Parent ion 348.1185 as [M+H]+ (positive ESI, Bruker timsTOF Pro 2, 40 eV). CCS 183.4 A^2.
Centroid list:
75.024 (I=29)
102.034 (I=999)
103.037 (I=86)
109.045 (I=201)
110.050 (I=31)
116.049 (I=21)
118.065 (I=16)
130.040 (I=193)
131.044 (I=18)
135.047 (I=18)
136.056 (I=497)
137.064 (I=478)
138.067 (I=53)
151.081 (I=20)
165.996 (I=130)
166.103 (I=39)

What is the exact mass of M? 347.1104
Proposed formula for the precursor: C17H19FN3O2S+
Write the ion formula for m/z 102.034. C7H4N+
From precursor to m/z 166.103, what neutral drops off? C7H6N2O2S
Diagnostic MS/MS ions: 109.045 = fluorobenzyl
Which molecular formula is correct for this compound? C17H18FN3O2S
Annotated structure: CN(C)C(CNS(=O)(=O)c1cccc(C#N)c1)c1cccc(F)c1
